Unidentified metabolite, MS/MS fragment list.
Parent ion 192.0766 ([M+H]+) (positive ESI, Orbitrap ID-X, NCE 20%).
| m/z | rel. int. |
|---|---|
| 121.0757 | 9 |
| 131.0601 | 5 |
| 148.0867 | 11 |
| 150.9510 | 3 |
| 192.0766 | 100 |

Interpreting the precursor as [M+H]+ gives M = 192.0766 - 1.0073, i.e. 191.0693 Da.
One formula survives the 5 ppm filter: C9H9N3O2, -0.8 ppm off, RDBE 7.
Proposed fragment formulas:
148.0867 C8H10N3+, loss of carbon dioxide (CO2)
131.0601 C8H7N2+, loss of CH3NO2
Each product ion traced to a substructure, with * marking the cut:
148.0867 *Cn1cc2cc(C)cnc2n1
Confirmed: Cc1cnc2nn(CC(=O)O)cc2c1 (C9H9N3O2).
